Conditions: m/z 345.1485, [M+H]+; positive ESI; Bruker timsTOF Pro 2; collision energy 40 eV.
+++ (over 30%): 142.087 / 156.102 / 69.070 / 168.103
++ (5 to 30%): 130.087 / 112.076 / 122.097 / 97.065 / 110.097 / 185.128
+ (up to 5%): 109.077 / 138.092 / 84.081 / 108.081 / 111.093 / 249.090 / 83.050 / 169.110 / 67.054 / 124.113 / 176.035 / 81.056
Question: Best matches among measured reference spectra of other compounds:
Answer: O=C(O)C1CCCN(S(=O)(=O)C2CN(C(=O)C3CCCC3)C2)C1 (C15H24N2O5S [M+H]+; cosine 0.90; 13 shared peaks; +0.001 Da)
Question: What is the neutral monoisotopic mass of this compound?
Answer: 344.1406
Question: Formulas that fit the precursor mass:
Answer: C15H24N2O5S (+1.8 ppm), C13H26F2N2O2S2 (+2.5 ppm), C12H23ClF2N4O3 (-4.2 ppm); 69 CHNOPSFCl formulas within 10 ppm
Question: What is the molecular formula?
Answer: C15H24N2O5S
Question: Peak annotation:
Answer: 138.092 C8H12NO+, 130.087 C6H12NO2+, 122.097 C8H12N+, 112.076 C6H10NO+, 110.097 C7H12N+, 97.065 C6H9O+, 84.081 C5H10N+, 69.070 C5H9+
Question: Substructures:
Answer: carboxylic acid, amide, sulfonamide, pyrrolidine
Question: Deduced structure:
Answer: CC1CN(S(=O)(=O)C2CN(C(=O)C3CCCC3)C2)CC1C(=O)O
